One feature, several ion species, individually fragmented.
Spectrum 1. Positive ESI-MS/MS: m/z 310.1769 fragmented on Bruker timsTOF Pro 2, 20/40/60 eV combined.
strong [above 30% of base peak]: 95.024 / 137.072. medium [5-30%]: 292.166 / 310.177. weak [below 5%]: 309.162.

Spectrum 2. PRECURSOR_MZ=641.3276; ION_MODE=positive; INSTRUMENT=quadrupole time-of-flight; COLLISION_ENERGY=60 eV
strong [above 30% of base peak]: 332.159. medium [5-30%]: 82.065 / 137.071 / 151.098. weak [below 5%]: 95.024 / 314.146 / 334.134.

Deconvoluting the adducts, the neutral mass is 309.1696 from 310.1769 as [M+H]+, 309.1692 from 641.3276 as [2M+Na]+.
- Which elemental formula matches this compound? C15H23N3O4
- Major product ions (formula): from the [2M+Na]+ precursor, 332.159 C15H23N3NaO4+, 137.071 C7H9N2O+, 95.024 C4H3N2O+, 82.065 C5H8N+
- Elucidated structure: CC(C)n1ccc(C(=O)NCC2(CC(=O)O)CCOCC2)n1
